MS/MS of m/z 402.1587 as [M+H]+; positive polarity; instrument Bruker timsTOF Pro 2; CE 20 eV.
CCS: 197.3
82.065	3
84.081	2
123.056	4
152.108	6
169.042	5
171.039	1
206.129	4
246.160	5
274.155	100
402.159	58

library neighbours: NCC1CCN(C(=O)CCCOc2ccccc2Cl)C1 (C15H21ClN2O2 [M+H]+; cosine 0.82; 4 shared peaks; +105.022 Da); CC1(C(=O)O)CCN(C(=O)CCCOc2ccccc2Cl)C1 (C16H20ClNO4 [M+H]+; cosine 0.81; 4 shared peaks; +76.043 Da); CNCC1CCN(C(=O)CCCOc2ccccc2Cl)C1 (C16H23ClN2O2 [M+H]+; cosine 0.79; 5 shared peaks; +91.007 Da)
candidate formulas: C21H24ClN3O3 (+2.0 ppm), C18H28ClN3O3S (-6.4 ppm), C9H21ClF5N9O (+9.1 ppm), C21H21F2N3O3 (-9.2 ppm); 119 CHNOPSFCl formulas within 10 ppm
formula: C21H24ClN3O3
precursor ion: C21H25ClN3O3+
smiles: CC(C)(Oc1ccc(Cl)cc1)C(=O)N1CCC(NC(=O)c2ccncc2)CC1
name: N-{1-[2-(4-chlorophenoxy)-2-methylpropanoyl]piperidin-4-yl}pyridine-4-carboxamide
